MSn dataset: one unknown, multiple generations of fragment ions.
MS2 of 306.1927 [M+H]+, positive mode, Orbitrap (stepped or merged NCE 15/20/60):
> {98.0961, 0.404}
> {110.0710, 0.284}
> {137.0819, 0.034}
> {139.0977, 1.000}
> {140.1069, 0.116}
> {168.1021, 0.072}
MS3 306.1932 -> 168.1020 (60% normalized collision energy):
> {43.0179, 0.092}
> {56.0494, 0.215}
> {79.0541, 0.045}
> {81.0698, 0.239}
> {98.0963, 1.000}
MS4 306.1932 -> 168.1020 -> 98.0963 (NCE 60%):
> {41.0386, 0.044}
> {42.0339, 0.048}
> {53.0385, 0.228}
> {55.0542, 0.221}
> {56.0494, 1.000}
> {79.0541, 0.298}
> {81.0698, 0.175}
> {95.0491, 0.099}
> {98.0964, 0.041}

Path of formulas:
C15H24N5O2+ -(C6H10N4)-> C9H14NO2+ -(C3H2O2)-> C6H12N+
formula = C15H23N5O2
smiles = CC(=O)NC1(C(=O)N2CCC(c3ncn[nH]3)C2)CCCCC1
